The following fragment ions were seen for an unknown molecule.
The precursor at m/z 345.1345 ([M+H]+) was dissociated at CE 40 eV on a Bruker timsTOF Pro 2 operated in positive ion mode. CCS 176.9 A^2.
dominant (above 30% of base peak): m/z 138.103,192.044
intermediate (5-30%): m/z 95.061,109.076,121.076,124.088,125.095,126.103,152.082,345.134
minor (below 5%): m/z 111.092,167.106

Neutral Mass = 344.1260
Fragments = 192.044 C8H6F4N+; 152.082 C7H10N3O+; 138.103 C7H12N3+; 126.103 C6H12N3+; 109.076 C6H9N2+
Formula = C15H16F4N4O
Smiles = Cc1nn(C)c(C)c1NC(=O)CNc1ccc(F)c(C(F)(F)F)c1
